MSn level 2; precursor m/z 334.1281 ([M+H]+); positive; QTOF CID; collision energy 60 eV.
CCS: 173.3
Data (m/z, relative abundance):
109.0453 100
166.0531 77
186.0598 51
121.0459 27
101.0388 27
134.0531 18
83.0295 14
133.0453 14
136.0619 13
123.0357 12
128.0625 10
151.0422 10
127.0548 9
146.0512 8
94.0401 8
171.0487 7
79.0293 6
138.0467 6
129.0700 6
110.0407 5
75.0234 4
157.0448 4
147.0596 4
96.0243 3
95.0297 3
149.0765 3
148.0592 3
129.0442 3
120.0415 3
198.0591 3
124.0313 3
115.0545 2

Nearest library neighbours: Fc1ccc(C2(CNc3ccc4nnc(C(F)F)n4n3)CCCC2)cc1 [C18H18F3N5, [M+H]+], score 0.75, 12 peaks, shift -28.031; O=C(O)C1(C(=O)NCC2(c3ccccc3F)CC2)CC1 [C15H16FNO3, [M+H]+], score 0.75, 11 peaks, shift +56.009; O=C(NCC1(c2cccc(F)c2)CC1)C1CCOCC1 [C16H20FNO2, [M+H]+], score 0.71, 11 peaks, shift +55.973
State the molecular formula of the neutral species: C16H14F3N5
Diagnostic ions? 109.0453 = fluorobenzyl
Which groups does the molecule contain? benzene ring; aryl fluoride
Proposed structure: c1ccc(C2(CNc3ccc4nnc(C(F)F)n4n3)CC2)cc1F
